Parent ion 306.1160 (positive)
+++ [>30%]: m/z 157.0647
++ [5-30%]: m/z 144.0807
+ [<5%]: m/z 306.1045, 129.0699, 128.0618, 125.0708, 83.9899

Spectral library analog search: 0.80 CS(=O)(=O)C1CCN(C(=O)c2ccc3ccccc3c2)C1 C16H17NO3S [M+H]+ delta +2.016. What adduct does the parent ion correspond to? [M+H]+. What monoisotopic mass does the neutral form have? 305.1086. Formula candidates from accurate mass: C16H19NO3S (+0.5 ppm), C14H21F2NS2 (+1.2 ppm), C17H12FN5 (+3.4 ppm); 19 CHNOPSFCl formulas within 5 ppm. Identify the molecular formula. C16H19NO3S. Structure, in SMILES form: CSCCC(NCc1ccc(-c2ccccc2)o1)C(=O)O. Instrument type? Orbitrap ID-X. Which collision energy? NCE 30.
